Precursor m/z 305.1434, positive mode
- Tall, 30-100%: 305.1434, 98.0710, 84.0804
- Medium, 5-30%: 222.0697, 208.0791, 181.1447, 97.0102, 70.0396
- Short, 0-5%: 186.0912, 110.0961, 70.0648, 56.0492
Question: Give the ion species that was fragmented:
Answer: [M+H]+
Question: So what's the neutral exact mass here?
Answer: 304.1358
Question: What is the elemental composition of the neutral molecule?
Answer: C15H20N4OS
Question: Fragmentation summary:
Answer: 208.0791 C11H14NOS+; 181.1447 C9H17N4+; 98.0710 C4H8N3+; 97.0102 C5H5S+; 84.0804 C5H10N+; 70.0648 C4H8N+; 70.0396 C2H4N3+; 56.0492 C3H6N+
Question: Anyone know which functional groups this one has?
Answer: amide, piperidine, thiophene
Question: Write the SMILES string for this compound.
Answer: C1(c2nncn2CC)CCCCN1C(=O)Cc1ccsc1
Question: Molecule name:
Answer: 1-[2-(4-ETHYL-4H-1,2,4-TRIAZOL-3-YL)PIPERIDIN-1-YL]-2-(THIOPHEN-3-YL)ETHAN-1-ONE
Question: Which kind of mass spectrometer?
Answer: Orbitrap ID-X
Question: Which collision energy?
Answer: NCE 20/30/45/60 merged
